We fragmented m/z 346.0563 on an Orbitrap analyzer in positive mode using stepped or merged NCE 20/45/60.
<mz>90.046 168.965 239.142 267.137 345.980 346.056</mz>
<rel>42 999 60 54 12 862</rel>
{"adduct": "[M+H]+", "neutral_mass": "345.0477", "precursor_ion": "C16H17BrN3O+", "fragments": "267.137 C16H17N3O+; 239.142 C15H17N3+; 168.965 C7H6Br+; 90.046 C7H6+", "formula": "C16H16BrN3O", "rdbe": "10", "smiles": "Cc1nc(C)c2c(n1)N(Cc1ccc(Br)cc1)C(=O)CC2"}
